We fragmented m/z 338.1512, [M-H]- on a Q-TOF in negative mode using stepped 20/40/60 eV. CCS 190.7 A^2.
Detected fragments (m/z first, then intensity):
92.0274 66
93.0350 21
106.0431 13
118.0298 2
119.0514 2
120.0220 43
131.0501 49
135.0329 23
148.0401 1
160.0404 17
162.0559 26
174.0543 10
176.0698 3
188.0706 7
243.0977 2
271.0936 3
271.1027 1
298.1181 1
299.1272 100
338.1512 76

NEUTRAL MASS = 339.1583
PRECURSOR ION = C19H20N3O3-
FRAGMENTS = 299.1272 C16H17N3O3-, 162.0559 C9H8NO2-, 135.0329 C7H5NO2-, 131.0501 C9H7O-, 93.0350 C6H5O-
FORMULA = C19H21N3O3
RDBE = 11
GROUPS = amide; benzene ring; pyrazole; alkyne
NAME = N-[2-(1-methyl-1H-pyrazol-5-yl)oxan-4-yl]-4-(prop-2-yn-1-yloxy)benzamide
SMILES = C#CCOc1ccc(C(=O)NC2CCOC(c3ccnn3C)C2)cc1
